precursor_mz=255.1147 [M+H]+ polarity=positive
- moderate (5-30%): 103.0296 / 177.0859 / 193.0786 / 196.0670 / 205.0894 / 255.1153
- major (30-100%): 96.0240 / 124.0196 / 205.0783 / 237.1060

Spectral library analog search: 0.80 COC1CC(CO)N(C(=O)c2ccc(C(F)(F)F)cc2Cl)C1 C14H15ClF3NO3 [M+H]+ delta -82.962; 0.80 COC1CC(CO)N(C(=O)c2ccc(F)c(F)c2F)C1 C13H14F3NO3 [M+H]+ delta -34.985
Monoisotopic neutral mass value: 254.1067
What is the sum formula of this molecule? C12H15FN2O3
Looking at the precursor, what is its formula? C12H16FN2O3+
Fragment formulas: 237.1060 C12H14FN2O2+, 205.0783 C11H10FN2O+, 193.0786 C10H10FN2O+, 124.0196 C6H3FNO+, 96.0240 C5H3FN+
Putative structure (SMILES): C1C(OC)CN(C(=O)c2ccncc2F)C1CO
Library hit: [(2S,4S)-1-(3-fluoropyridine-4-carbonyl)-4-methoxypyrrolidin-2-yl]methanol
Instrument: Bruker timsTOF Pro 2
CE: stepped 20/40/60 eV
